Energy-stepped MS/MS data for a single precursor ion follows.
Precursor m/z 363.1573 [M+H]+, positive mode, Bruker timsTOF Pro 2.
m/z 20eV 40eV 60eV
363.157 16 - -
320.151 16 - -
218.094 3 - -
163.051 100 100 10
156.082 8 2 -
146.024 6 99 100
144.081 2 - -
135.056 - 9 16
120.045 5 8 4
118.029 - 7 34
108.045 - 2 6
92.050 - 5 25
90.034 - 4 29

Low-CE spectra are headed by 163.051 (C8H7N2O2+); high-CE spectra are headed by 146.024 (C8H4NO2+).
Assign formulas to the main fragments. 320.151 C18H18N5O+, 163.051 C8H7N2O2+, 146.024 C8H4NO2+, 135.056 C7H7N2O+, 118.029 C7H4NO+, 92.050 C6H6N+, 90.034 C6H4N+
Formula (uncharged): C19H18N6O2
Predicted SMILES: c1ccc(NC(N)=O)cc1C(=O)N1CC(n2cc(-c3ccccc3)nn2)C1
